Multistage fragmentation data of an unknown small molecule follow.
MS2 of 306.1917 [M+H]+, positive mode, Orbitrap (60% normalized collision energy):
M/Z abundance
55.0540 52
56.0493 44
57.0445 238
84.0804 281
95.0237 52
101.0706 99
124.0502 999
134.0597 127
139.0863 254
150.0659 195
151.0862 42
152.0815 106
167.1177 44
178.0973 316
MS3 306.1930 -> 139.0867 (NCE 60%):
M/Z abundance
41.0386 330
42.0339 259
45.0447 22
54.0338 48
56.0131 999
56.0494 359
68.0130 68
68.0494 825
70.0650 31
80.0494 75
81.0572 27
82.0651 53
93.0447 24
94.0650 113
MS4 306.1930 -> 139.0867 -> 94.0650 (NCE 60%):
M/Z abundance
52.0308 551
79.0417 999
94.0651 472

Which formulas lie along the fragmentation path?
C15H24N5O2+ -(C8H13N3O)-> C7H11N2O+ -(CH3NO)-> C6H8N+
So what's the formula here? C15H23N5O2
Putative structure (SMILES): CCOc1cc(N2CCC(N3CCCNC3=O)CC2)ncn1
